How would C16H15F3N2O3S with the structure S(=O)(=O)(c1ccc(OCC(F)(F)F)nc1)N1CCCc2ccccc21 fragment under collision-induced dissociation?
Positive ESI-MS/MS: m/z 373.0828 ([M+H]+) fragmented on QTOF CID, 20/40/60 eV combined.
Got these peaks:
- S (> 30 %): 132.082 / 177.040 / 242.010 [C7H7F3NO3S+] / 373.084 [C16H16F3N2O3S+]
- M (5–30 %): 117.058 / 157.034
- W (≤ 5 %): 77.027 / 115.055
